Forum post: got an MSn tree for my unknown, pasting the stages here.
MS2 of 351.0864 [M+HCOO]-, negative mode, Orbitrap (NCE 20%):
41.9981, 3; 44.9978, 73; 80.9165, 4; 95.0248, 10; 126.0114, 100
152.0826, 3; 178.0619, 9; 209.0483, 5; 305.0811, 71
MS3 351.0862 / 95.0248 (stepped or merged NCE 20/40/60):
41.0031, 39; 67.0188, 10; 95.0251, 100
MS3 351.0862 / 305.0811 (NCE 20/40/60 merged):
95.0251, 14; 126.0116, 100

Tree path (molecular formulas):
C15H16ClN4O4-, minus C11H13ClN2O3 gives C4H3N2O-
C15H16ClN4O4-, minus CH2O2 gives C14H14ClN4O2-
State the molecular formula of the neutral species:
C14H15ClN4O2
Any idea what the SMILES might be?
O=C(NCCCn1ncccc1=O)Nc1ccc(Cl)cc1
